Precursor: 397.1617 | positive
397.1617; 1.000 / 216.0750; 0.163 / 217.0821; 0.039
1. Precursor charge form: [M+Na]+
2. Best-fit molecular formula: C21H26O6
3. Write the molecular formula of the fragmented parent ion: C21H26NaO6+
4. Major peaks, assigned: 217.0821 C11H14NaO3+; 216.0750 C11H13NaO3+
5. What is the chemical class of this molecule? Lignans, neolignans and related compounds
6. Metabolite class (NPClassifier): Shikimates and Phenylpropanoids > Lignans > Neolignans
7. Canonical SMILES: C=CCc1cc(OC)c(OC(C)C(O)c2ccc(O)c(OC)c2)c(OC)c1
8. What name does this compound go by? Myrislignan
9. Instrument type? Orbitrap ID-X
10. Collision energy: NCE 20%
